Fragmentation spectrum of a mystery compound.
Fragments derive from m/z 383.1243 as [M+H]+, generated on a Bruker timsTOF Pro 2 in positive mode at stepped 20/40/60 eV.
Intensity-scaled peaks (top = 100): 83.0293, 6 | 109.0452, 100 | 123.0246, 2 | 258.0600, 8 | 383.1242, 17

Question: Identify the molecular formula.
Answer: C18H20F2N2O3S
Question: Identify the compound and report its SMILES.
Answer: CCN(CC)S(=O)(=O)c1ccc(F)c(C(=O)NCc2ccc(F)cc2)c1
